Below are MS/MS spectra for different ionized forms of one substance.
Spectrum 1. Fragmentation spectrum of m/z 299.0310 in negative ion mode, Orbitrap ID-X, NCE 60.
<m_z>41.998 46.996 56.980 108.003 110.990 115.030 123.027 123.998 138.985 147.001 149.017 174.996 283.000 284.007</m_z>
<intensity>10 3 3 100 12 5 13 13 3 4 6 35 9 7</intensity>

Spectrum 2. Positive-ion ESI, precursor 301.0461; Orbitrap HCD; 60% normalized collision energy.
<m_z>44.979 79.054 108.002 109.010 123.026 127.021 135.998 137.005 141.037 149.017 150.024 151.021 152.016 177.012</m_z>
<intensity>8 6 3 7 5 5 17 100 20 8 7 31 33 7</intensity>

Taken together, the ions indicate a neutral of 300.0383 from 299.0310 as [M-H]-, 300.0388 from 301.0461 as [M+H]+.
Formula	C15H12N2OS2
Fragments	from the [M-H]- precursor, 283.000 C14H7N2OS2-, 174.996 C8H3N2OS-, 123.027 C7H7S-, 108.003 C6H4S-, 41.998 CNO-
Smiles	CSc1cccc(C(=O)Nc2ccc3scnc3c2)c1
